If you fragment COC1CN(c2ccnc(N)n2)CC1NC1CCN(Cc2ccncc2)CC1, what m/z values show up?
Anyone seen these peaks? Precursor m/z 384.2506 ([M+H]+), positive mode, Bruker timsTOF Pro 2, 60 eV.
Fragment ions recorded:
strong (>30%): 92.0501 [C6H6N+] 175.1237 [C11H15N2+]
medium (5-30%): 80.0504 [C5H6N+] 93.0583 [C6H7N+] 94.0404 [C4H4N3+] 106.0661 [C7H8N+] 107.0608 [C6H7N2+] 119.0620 [C7H7N2+] 121.0766 [C7H9N2+] 123.0670 [C5H7N4+] 134.0594 135.0665 [C6H7N4+] 147.0927 [C9H11N2+] 147.1053 [C10H13N+] 161.0831 [C8H9N4+] 163.0983 [C8H11N4+]
weak (<5%): 118.0669 [C8H8N+] 144.0562 [C8H6N3+] 162.0905 193.1090 [C9H13N4O+]
